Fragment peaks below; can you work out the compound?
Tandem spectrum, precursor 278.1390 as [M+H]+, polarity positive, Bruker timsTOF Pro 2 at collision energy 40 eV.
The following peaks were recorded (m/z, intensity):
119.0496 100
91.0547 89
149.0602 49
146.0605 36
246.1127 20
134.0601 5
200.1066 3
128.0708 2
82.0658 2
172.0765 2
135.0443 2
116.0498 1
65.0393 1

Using [M+H]+, the arithmetic 278.1390 - 1.0073 gives 277.1317 Da for M.
At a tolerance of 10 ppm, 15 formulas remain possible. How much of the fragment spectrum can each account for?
C15H19NO4 +1.1 ppm, 100%
C8H19N7O2S -1.3 ppm, 53%
C8H16FN7O3 +6.7 ppm, 66%
C6H18F3N7S +7.5 ppm, 44%
C13H16FN5O -7.8 ppm, 77%
Fragment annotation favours C15H19NO4, with a +1.1 ppm error and RDBE of 7.
Going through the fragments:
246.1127 C14H16NO3+, loss of methanol (CH4O)
149.0602 C9H9O2+, loss of C6H11NO2
146.0605 C9H8NO+, loss of C6H12O3
119.0496 C8H7O+, loss of C7H13NO3
91.0547 C7H7+, loss of C8H13NO4; benzyl/tropylium
This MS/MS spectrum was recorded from COCc1ccccc1C(=O)N1CCCC(C(=O)O)C1, which has the formula C15H19NO4.
